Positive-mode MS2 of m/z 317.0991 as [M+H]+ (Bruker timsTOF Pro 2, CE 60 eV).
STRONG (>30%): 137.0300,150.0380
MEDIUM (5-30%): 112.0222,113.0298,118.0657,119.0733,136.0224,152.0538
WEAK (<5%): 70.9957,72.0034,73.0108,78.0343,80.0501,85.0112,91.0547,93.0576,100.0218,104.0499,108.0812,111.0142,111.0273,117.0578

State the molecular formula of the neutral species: C13H20N2O3S2
Report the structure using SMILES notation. COCC1(S(=O)(=O)NC(c2nc(C)cs2)C2CC2)CC1
